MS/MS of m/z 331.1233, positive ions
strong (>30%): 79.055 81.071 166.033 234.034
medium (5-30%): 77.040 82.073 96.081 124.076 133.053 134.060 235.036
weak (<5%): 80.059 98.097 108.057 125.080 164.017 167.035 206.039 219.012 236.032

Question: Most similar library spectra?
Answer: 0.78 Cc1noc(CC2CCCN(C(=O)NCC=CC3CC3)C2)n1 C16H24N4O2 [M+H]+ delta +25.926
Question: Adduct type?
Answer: [M+H]+
Question: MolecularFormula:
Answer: C16H18N4O2S
Question: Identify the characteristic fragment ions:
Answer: 77.040 = phenyl
Question: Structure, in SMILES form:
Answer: COc1cccc(-c2nsc(NC(=O)N3CCC=C(C)C3)n2)c1
Question: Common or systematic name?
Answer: N-[3-(3-methoxyphenyl)-1,2,4-thiadiazol-5-yl]-5-methyl-1,2,3,6-tetrahydropyridine-1-carboxamide
Question: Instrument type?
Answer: Bruker timsTOF Pro 2
Question: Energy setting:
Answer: 40 eV
Question: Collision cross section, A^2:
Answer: 181.0
